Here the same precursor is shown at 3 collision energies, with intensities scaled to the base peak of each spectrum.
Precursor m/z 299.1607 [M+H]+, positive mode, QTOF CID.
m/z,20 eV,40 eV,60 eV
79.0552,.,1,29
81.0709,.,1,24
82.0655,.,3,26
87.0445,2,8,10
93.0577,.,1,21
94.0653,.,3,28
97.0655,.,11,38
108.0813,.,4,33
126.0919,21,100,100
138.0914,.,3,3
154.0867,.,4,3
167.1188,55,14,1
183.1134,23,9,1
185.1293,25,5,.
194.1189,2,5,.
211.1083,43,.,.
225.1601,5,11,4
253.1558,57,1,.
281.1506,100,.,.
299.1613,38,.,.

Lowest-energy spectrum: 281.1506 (C14H21N2O4+) on top. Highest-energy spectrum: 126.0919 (C7H12NO+) on top.
Molecular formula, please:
C14H22N2O5
Identify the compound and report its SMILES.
CNC(=O)C12CCOCC1CN(C(=O)C(C)(C)C(=O)O)C2
